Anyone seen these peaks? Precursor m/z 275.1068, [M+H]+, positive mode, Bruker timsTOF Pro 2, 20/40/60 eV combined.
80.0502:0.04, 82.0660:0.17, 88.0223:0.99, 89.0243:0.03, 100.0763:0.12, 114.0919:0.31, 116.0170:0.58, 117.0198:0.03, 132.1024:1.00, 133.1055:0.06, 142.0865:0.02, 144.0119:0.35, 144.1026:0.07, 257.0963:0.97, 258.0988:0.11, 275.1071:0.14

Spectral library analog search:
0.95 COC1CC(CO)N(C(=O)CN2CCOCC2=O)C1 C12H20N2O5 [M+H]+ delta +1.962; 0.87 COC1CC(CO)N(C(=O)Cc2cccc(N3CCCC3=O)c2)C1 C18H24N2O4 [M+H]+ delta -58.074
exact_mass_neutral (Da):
274.0987
Proposed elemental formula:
C11H18N2O4S
Which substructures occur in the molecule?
amide, lactam, alcohol, methoxy, thioether, pyrrolidine
Output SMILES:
COC1CC(CO)N(C(=O)CN2CSCC2=O)C1
